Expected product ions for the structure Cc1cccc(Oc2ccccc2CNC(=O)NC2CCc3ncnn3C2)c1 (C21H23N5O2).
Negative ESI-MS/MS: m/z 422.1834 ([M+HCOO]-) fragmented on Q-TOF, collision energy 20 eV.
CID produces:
422.1821[5]
376.1773[100] C21H22N5O2-
270.1360[14] C14H16N5O-
212.1081[26] C14H14NO-
137.0831[7] C6H9N4-
CCS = 207.5
